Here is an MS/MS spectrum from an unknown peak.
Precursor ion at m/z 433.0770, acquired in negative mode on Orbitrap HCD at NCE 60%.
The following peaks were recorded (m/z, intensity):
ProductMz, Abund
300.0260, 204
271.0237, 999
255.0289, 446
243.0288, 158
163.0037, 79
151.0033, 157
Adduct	[M-H]-
Precursor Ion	C20H17O11-
Fragments	300.0260 C15H8O7-; 271.0237 C14H7O6-; 255.0289 C14H7O5-; 163.0037 C8H3O4-; 151.0033 C7H3O4-
Formula	C20H18O11
Rdbe	12
Class	Phenylpropanoids and polyketides > Flavonoids > Flavonoid glycosides
Np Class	Shikimates and Phenylpropanoids / Flavonoids / Flavonols
Groups	phenol; alcohol; benzene ring
Name	Avicularin
Smiles	O=c1c(OC2OC(CO)C(O)C2O)c(-c2ccc(O)c(O)c2)oc2cc(O)cc(O)c12
